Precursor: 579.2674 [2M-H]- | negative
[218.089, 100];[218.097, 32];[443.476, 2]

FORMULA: C14H18N4O3
INSTRUMENT: Bruker timsTOF Pro 2
COLLISION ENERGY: 60 eV
CCS: 255.4
